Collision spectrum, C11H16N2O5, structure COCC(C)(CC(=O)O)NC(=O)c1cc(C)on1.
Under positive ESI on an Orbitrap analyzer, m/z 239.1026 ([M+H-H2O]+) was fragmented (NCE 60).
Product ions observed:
abundant, above 30% of base peak	53.0384	55.0540	81.0331	85.0644	113.0593
less abundant, 5-30%	71.0488	128.0338
